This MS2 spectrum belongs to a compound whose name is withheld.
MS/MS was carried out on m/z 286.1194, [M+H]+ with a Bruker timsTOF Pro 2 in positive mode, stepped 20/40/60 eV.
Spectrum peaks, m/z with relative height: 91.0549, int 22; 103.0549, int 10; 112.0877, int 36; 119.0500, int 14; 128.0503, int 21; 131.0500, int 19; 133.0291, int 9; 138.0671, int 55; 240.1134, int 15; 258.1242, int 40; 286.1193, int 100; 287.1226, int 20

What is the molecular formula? C15H15N3O3
What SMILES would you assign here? Cc1cc(NC(=O)C2Cc3ccccc3C(=O)O2)n(C)n1
